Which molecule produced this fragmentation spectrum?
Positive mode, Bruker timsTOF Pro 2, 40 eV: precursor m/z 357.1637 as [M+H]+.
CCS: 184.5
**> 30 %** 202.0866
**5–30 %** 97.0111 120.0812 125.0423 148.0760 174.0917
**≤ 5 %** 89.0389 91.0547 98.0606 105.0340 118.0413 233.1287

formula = C20H24N2O2S
rdbe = 10
groups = amide, lactam, benzene ring, thiophene
smiles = CC(Cc1ccsc1)N(C)C(=O)c1ccc(CN2CCCC2=O)cc1
